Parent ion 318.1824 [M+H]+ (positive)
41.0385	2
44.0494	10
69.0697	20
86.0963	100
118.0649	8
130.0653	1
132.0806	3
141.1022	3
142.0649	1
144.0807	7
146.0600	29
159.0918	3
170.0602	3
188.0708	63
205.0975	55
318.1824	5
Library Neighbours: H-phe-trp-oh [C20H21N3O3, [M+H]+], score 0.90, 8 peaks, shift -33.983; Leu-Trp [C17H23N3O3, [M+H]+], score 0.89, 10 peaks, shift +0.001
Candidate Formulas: C14H24FN3O4 (+0.1 ppm), C11H25F2N3O5 (-3.5 ppm), C17H23N3O3 (+3.7 ppm); 12 CHNOPSFCl formulas within 5 ppm
Formula: C17H23N3O3
Class: Organic acids and derivatives > Carboxylic acids and derivatives > Amino acids, peptides, and analogues
Groups: carboxylic acid, amide, primary amine, benzene ring, indole
Smiles: CCC(C)C(N)C(=O)NC(Cc1c[nH]c2ccccc12)C(=O)O
Name: isoleucyltryptophan
Instrument: Orbitrap ID-X
Collision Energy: merged NCE 20/30/60
